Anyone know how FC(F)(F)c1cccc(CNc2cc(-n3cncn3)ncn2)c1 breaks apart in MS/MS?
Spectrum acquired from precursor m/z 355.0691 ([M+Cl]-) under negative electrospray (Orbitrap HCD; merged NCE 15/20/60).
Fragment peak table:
Intense (30-100%): 319.092 [C14H10F3N6-]
Moderate (5-30%): 68.025 [C2H2N3-]; 119.036; 145.026; 159.042 [C6H3N6-]; 292.081
Faint (0-5%): 355.070; 146.047 [C6H4N5-]
